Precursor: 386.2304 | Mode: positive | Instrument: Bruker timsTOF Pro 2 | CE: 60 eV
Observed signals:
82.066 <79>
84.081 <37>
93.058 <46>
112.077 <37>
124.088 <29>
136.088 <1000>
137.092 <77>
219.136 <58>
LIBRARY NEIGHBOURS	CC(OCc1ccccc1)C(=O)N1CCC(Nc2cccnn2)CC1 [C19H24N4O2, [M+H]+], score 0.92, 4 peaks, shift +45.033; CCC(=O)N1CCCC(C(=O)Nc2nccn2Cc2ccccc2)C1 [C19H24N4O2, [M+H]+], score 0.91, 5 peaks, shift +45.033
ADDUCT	[M+H]+
FORMULA	C19H27N7O2
FRAGMENTS	219.136 C10H15N6+; 136.088 C7H10N3+; 82.066 C5H8N+
GROUPS	amide; piperidine; pyrazole
SMILES	CCC(=O)N1CCCC(C(=O)Nc2cnn(Cc3nnc4n3CCCC4)c2)C1
